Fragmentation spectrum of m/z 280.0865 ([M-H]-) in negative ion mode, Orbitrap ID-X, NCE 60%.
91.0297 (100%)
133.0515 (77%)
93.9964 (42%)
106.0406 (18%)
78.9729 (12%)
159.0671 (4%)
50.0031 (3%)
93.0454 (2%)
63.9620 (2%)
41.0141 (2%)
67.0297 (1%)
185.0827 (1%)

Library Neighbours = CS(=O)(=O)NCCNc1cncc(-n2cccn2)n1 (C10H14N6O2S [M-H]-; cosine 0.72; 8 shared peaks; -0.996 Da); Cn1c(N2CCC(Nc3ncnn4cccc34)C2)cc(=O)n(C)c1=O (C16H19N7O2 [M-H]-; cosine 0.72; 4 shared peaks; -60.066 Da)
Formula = C11H15N5O2S
Fragments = 159.0671 C8H7N4-, 133.0515 C6H5N4-, 93.9964 CH4NO2S-, 78.9729 HNO2S-
Smiles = CS(=O)(=O)NC1CC(Nc2ncnc3[nH]ccc23)C1
